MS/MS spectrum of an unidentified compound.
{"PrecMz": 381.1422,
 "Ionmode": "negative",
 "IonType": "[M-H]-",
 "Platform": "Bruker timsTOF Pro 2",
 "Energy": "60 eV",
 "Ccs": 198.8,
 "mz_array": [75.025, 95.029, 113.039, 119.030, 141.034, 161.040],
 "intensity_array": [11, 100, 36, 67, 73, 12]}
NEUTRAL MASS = 382.1493
PRECURSOR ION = C22H19F2N2O2-
FRAGMENTS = 141.034 C10H5O-; 119.030 C8H4F-; 113.039 C9H5-; 95.029 C6H4F-
FORMULA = C22H20F2N2O2
RDBE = 13
GROUPS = amide; aniline nitrogen; benzene ring; pyrrolidine; furan; aryl fluoride
SMILES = O=C(NCC1CCN(c2ccc(F)cc2)C1)c1ccc(-c2ccccc2F)o1
NAME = 5-(2-fluorophenyl)-N-{[1-(4-fluorophenyl)pyrrolidin-3-yl]methyl}furan-2-carboxamide
